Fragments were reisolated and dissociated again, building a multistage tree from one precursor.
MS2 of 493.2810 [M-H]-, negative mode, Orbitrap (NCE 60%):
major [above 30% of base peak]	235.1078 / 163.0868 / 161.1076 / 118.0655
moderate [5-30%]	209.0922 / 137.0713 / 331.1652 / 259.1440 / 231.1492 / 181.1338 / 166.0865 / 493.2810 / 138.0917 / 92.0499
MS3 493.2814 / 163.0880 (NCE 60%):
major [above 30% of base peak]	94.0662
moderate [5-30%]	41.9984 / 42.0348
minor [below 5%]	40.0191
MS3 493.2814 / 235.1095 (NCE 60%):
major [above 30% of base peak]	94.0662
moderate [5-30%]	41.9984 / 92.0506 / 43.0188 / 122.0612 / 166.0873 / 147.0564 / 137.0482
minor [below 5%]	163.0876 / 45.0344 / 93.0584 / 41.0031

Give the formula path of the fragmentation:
C28H37N4O4-, minus C19H26N2O3 gives C9H11N2O-
C28H37N4O4-, minus C16H22N2O gives C12H15N2O3-
FORMULA	C28H38N4O4
SMILES	c1(C(=O)OCC)c(C)[nH]c(C(=O)N2CCC(C(C)C(=O)N3CCN(c4ccccc4)CC3)CC2)c1C
